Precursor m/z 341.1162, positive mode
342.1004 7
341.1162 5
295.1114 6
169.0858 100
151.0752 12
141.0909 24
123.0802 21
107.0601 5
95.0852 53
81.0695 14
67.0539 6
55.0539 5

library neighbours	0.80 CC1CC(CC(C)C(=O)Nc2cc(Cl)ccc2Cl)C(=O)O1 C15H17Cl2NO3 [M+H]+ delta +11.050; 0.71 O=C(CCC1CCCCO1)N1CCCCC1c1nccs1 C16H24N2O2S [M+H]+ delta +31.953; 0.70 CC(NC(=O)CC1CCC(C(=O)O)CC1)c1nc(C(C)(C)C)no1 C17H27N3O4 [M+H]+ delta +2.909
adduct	[M+H]+
neutral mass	340.1093
formula	C15H20N2O5S
fragments	169.0858 C9H13O3+; 141.0909 C8H13O2+; 123.0802 C8H11O+; 95.0852 C7H11+; 81.0695 C6H9+
name	3-(5,5-dimethyl-2-oxooxolan-3-yl)-N-(4-sulfamoylphenyl)propanamide
smiles	C1(CCC(=O)Nc2ccc(S(N)(=O)=O)cc2)CC(C)(C)OC1=O
instrument	Orbitrap ID-X
collision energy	merged NCE 15/20/60
